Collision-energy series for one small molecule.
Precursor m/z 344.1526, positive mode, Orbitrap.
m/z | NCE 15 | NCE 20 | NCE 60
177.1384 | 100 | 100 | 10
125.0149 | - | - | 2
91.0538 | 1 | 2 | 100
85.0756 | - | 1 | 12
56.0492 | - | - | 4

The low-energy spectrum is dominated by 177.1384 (C11H17N2+), the high-energy spectrum by 91.0538 (C7H7+).
Which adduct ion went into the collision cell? [M+H]+. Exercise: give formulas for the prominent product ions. 177.1384 C11H17N2+, 91.0538 C7H7+, 85.0756 C4H9N2+. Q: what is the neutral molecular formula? C19H22ClN3O. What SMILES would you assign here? O=C(NCc1ccc(Cl)cc1)N1CCN(Cc2ccccc2)CC1. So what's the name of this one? 4-benzyl-N-(4-chlorobenzyl)-1-piperazinecarboxamide.
